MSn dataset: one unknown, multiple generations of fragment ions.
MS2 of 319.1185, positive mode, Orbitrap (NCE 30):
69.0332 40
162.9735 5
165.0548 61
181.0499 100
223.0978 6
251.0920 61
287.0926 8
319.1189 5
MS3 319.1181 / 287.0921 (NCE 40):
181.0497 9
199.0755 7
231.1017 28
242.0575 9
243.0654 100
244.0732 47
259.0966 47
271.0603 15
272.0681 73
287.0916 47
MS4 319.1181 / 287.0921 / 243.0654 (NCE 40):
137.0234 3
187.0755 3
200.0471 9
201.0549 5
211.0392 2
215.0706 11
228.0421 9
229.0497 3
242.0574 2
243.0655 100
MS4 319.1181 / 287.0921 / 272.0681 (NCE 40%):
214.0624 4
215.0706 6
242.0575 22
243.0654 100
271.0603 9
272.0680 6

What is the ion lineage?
C17H19O6+, minus CH4O gives C16H15O5+, minus C2H4O gives C14H11O4+
C17H19O6+, minus CH4O gives C16H15O5+, minus CH3 gives C15H12O5+
Which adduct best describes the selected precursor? [M+H]+. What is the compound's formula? C17H18O6. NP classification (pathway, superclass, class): Polyketides / Aromatic polyketides / Griseofulvins. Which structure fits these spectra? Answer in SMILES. COC1=CC(=O)CC(C)C12Oc1cc(OC)cc(OC)c1C2=O. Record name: Dechlorogriseofulvin.
